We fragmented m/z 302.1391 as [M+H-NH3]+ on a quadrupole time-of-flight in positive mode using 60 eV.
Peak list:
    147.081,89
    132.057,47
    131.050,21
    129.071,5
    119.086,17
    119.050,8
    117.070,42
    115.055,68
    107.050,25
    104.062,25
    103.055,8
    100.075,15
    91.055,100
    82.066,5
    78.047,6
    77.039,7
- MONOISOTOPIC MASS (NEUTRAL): 318.1580
- Elemental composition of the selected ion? C17H20NO4+
- Any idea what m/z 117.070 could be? C9H9+
- Proposed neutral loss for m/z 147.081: C7H9NO3
- What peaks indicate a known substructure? 107.050 = hydroxybenzyl; 100.075 = methylene-morpholinium; 91.055 = benzyl/tropylium
- Neutral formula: C17H22N2O4
- rdbe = 8
- Please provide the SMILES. COc1ccc2c(c1)C(C(=O)N1CCOC(C)C1C(N)=O)CC2
- State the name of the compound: (2R,3S)-4-(6-methoxy-2,3-dihydro-1H-indene-1-carbonyl)-2-methylmorpholine-3-carboxamide
